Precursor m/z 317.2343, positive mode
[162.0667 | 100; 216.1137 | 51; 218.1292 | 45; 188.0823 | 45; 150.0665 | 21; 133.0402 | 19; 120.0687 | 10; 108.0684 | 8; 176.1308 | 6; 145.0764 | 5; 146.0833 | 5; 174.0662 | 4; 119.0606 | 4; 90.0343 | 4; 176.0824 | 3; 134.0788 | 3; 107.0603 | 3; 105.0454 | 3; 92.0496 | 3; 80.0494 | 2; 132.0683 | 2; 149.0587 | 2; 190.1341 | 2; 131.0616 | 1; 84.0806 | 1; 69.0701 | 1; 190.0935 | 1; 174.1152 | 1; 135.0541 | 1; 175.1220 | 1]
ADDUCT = [M+H]+
CANDIDATE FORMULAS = C18H28N4O (+2.3 ppm), C17H32O5 (+6.5 ppm), C11H25FN10 (+7.1 ppm); 10 CHNOPSFCl formulas within 10 ppm
FORMULA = C18H28N4O
FRAGMENTS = 218.1292 C12H16N3O+; 216.1137 C12H14N3O+; 188.0823 C10H10N3O+; 162.0667 C8H8N3O+; 150.0665 C7H8N3O+
SMILES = CN(CC1CCC1)C(=O)NCc1ccnc(N2CCCCC2)c1
NAME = 3-(cyclobutylmethyl)-3-methyl-1-{[2-(piperidin-1-yl)pyridin-4-yl]methyl}urea
INSTRUMENT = Bruker timsTOF Pro 2
COLLISION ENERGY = 60 eV
CCS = 184.4
